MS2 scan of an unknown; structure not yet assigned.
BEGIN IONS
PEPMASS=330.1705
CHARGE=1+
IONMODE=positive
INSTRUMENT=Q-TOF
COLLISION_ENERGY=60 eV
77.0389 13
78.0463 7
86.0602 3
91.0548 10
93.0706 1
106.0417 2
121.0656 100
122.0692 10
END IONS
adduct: [M+H]+
formula: C19H23NO4
smiles: COc1ccc(CCC(=O)N2CCOCC2c2ccc(C)o2)cc1
